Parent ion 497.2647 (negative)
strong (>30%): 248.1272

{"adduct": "[2M-H]-", "formula": "C14H19NO3", "smiles": "O=C(O)C1CC12CCN(C(=O)C1CC=CC1)CC2", "instrument": "Bruker timsTOF Pro 2", "collision_energy": "40 eV", "ccs": "219.9"}
